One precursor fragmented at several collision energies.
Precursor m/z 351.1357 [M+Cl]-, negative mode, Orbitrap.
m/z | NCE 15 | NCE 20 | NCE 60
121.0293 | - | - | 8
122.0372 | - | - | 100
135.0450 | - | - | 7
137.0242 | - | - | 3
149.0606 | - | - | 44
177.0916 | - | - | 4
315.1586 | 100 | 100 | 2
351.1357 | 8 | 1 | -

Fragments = 149.0606 C9H9O2-; 122.0372 C7H6O2-
Formula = C19H24O4
Smiles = CC(Cc1ccc(O)c(O)c1)C(C)Cc1ccc(O)c(OC)c1
